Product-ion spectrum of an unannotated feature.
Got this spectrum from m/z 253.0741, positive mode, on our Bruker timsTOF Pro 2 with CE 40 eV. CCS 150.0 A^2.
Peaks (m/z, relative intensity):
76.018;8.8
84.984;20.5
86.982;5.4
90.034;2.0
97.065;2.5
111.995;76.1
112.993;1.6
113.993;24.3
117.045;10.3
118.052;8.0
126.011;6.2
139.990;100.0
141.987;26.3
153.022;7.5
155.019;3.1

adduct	[M+H-CH3OH]+
precursor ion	C12H14ClN2O2+
formula	C13H17ClN2O3
groups	amide; methoxy; pyridine; pyrrolidine; aryl chloride
smiles	COCC1CC(OC)CN1C(=O)c1ccncc1Cl
